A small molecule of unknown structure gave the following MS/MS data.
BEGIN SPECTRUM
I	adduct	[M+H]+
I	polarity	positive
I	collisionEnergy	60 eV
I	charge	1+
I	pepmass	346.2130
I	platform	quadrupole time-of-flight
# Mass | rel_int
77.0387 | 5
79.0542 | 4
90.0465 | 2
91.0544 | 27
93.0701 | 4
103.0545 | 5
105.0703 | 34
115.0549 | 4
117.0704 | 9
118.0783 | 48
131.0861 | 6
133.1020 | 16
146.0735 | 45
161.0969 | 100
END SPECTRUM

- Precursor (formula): C19H28N3O3+
- Main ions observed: 161.0969 C11H13O+; 133.1020 C10H13+; 131.0861 C10H11+; 118.0783 C9H10+; 117.0704 C9H9+
- Which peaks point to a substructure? 77.0387 = phenyl
- MolecularFormula: C19H27N3O3
- Functional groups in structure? amide, lactam, benzene ring
- Report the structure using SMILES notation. CC(C)(C)c1ccc(C(=O)NCC(=O)NC2CCNC(=O)CC2)cc1
